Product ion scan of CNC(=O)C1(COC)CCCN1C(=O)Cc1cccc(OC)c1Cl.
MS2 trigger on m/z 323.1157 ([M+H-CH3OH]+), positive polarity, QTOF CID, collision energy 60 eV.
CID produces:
{"Mz": [57.044, 82.068, 91.054, 105.032, 114.093, 196.993], "RelativeIntensity": [9, 74, 100, 60, 85, 9], "annotation": ["", "", "C7H7+", "C7H5O+", "C6H12NO+", ""]}
